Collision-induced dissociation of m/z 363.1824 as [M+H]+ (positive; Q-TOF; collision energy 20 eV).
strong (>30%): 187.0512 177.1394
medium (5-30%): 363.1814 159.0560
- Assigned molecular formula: C21H22N4O2
- Which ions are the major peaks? 187.0512 C10H7N2O2+, 177.1394 C11H17N2+, 159.0560 C9H7N2O+
- Best-matching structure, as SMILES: Cc1cccc(N2CCN(C(=O)Cn3c(=O)cnc4ccccc43)CC2)c1
